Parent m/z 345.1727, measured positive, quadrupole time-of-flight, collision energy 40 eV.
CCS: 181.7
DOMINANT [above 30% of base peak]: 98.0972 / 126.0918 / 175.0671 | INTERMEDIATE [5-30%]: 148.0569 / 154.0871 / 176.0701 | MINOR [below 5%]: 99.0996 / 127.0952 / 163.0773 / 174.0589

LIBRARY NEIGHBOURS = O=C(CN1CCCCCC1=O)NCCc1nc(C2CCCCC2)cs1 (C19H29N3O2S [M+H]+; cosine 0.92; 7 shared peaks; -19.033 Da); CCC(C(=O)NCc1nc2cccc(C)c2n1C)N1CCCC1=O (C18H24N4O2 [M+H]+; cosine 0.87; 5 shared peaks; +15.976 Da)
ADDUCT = [M+H]+
FORMULA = C18H21FN4O2
FRAGMENTS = 175.0671 C10H8FN2+; 126.0918 C7H12NO+; 98.0972 C6H12N+
SMILES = O=C(CN1CCCCCC1=O)NC(c1ccc(F)cc1)c1ncc[nH]1
NAME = N-[(4-fluorophenyl)(1H-imidazol-2-yl)methyl]-2-(2-oxoazepan-1-yl)acetamide
